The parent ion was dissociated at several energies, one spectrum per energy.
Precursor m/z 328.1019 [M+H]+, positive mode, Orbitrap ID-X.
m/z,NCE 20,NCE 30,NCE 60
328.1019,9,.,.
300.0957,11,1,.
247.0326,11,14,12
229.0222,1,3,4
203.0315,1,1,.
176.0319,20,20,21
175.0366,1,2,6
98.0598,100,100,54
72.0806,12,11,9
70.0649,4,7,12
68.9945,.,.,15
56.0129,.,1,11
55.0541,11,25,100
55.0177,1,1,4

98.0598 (C5H8NO+) is most intense at low collision energy but is overtaken by 55.0541 (C4H7+) at high collision energy.
- Write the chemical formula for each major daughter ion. 98.0598 C5H8NO+; 72.0806 C4H10N+; 70.0649 C4H8N+; 68.9945 CF3+; 56.0129 C2H2NO+; 55.0541 C4H7+
- State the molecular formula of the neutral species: C13H12F3N5O2
- Proposed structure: C1CCN(C(=O)c2nnn(-c3ccc(OC(F)(F)F)cc3)n2)C1
